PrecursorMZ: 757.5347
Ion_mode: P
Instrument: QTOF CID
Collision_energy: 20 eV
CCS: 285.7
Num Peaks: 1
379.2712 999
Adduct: [2M+H]+
Formula: C20H34N4O3
Fragments: 379.2712 C20H35N4O3+
